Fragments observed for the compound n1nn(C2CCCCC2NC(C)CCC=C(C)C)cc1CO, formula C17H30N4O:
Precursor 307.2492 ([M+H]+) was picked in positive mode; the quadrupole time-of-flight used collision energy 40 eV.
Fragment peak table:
mass/charge	Intensity	annotation
69.0705	0.19	C5H9+
70.0654	0.03	C4H8N+
72.0446	0.04
77.0392	0.04	C6H5+
79.0546	0.19	C6H7+
81.0704	0.69	C6H9+
83.0859	0.04	C6H11+
84.0815	0.03	C5H10N+
95.0859	0.15	C7H11+
96.0813	0.07	C6H10N+
98.0968	1.00	C6H12N+
110.1098	0.03	C8H14+
126.1281	0.26	C8H16N+
134.0967	0.07
151.1234	0.43
152.1067	0.03
167.1187	0.03
168.1260	0.03
169.1338	0.26
208.2065	0.05	C14H26N+
Collision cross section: 177.0
